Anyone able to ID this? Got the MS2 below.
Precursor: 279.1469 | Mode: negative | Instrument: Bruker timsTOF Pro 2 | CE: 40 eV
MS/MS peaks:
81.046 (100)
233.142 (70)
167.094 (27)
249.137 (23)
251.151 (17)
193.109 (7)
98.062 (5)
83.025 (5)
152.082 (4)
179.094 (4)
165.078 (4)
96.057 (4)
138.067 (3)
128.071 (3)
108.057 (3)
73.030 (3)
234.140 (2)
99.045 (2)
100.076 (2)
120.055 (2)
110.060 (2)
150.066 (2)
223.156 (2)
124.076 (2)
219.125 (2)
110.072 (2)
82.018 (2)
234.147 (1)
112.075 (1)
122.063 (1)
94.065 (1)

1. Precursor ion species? [M-H]-
2. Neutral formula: C13H20N4O3
3. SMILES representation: Cn1nccc1CNC(=O)CN1CCCCC(O)C1=O
